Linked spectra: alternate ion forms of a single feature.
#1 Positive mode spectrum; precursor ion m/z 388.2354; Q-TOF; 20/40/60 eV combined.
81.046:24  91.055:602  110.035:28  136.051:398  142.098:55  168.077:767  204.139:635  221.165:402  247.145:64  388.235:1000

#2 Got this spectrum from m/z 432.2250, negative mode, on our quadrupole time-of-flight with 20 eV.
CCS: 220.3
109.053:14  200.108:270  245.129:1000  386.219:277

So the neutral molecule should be 387.2281 from 388.2354 as [M+H]+, 387.2268 from 432.2250 as [M+HCOO]-.
- Which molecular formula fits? C20H29N5O3
- What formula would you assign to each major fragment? from the [M+HCOO]- precursor, 386.219 C20H28N5O3-, 245.129 C14H17N2O2-, 200.108 C13H14NO-
- What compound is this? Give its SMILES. COCCn1ccc(NC(=O)NC2CN(Cc3ccccc3)CCC2CO)n1
- Compound: 1-[1-benzyl-4-(hydroxymethyl)piperidin-3-yl]-3-[1-(2-methoxyethyl)-1H-pyrazol-3-yl]urea
